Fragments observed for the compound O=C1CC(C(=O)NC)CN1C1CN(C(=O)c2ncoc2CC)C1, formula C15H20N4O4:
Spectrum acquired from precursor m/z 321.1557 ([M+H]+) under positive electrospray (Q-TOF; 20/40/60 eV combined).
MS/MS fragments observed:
strong (>30%): 124.040 321.156
medium (5-30%): 96.081 126.055 153.066 155.082 179.082 180.113 181.098 199.108
CCS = 168.4
